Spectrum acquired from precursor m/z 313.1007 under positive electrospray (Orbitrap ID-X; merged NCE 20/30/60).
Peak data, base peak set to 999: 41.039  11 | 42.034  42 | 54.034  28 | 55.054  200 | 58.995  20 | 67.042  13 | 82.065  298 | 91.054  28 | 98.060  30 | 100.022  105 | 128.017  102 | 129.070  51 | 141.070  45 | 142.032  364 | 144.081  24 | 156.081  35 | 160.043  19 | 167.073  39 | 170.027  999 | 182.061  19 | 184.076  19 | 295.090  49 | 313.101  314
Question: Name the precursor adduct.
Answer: [M+H]+
Question: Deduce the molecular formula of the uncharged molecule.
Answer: C17H16N2O2S
Question: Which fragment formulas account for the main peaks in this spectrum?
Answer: 295.090 C17H15N2OS+; 170.027 C7H8NO2S+; 167.073 C12H9N+; 142.032 C6H8NOS+; 129.070 C10H9+; 128.017 C5H6NOS+; 100.022 C4H6NS+; 42.034 C2H4N+
Question: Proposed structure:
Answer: c1ccc(NC(=O)CSc2nc(C)c(C)o2)c2ccccc12
